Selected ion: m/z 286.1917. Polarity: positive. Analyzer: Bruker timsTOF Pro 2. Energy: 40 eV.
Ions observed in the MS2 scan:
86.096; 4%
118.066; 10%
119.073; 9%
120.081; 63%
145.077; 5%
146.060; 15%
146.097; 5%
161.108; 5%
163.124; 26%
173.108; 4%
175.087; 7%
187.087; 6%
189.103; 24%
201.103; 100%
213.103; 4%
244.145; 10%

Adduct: [M+H]+
Formula: C17H23N3O
Smiles: C#CCNC(=O)c1ccc(N2CCN(C(C)C)CC2)cc1
